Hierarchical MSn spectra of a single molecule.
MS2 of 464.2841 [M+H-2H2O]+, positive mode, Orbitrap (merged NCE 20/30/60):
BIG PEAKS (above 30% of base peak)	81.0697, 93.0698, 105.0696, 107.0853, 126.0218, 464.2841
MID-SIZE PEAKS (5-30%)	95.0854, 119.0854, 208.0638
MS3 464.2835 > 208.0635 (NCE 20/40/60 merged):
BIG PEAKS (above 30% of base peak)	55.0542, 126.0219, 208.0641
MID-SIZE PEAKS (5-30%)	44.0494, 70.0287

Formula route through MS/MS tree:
C26H42NO4S+ -(C19H28)-> C7H14NO4S+
{"formula": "C26H45NO6S", "np_class": "Terpenoids; Steroids; Cholane steroids", "smiles": "CC(CCC(=O)NCCS(=O)(=O)O)C1CCC2C3CCC4CC(O)CCC4(C)C3CC(O)C12C", "name": "Taurodeoxycholic acid"}
